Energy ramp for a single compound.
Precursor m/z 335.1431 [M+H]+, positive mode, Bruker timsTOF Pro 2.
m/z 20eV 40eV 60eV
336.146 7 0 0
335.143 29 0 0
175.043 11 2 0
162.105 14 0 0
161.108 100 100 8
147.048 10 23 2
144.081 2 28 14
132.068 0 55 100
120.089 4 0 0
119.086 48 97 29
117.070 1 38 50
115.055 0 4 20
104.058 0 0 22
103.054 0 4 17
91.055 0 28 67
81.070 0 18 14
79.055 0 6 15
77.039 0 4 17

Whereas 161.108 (C10H13N2+) is the most intense fragment under gentle conditions, 132.068 (C8H8N2+) prevails under harsh ones.
formula	C17H22N2O3S
smiles	CCc1ccccc1Cc1noc(CC2CCCS(=O)(=O)C2)n1
